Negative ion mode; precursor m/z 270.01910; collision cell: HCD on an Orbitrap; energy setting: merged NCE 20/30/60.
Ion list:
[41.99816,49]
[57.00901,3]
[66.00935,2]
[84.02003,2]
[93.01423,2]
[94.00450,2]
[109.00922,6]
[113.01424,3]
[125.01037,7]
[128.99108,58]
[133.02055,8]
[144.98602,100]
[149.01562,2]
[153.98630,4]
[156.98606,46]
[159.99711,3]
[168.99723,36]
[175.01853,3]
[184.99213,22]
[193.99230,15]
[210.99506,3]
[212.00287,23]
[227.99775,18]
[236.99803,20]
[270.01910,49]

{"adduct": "[M-H]-", "formula": "C9H7ClFN5O2", "smiles": "Nc1nonc1C(=Nc1ccc(F)c(Cl)c1)NO"}
